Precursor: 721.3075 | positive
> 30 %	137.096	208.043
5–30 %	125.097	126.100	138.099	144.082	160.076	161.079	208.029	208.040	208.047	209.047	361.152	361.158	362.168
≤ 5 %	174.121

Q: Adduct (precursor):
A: [2M+H]+
Q: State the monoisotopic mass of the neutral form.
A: 360.1508
Q: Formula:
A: C19H24N2O3S
Q: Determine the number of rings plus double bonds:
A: 9
Q: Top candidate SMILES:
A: c12ccccc1c(S(=O)(=O)N1CC3(CCCO3)C1C1CC1)c(C)n2C
Q: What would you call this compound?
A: 3-({1-cyclopropyl-5-oxa-2-azaspiro[3.4]octan-2-yl}sulfonyl)-1,2-dimethyl-1H-indole
Q: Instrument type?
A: Bruker timsTOF Pro 2
Q: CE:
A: stepped 20/40/60 eV
Q: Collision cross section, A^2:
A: 250.6
